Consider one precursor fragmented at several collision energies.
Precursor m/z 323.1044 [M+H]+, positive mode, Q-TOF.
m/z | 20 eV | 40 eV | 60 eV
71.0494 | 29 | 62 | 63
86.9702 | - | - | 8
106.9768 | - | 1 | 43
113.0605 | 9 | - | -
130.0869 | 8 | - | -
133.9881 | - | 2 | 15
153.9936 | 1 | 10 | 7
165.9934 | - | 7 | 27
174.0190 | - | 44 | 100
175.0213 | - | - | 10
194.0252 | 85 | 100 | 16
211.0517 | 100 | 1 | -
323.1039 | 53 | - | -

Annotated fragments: 211.0517 C7H10F3N2S+, 194.0252 C7H7F3NS+, 165.9934 C5H3F3NS+, 153.9936 C4H3F3NS+, 71.0494 C4H7O+
Elemental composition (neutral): C13H17F3N2O2S
Structure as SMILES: CCC(NC(=O)CC1CCCO1)c1nc(C(F)(F)F)cs1
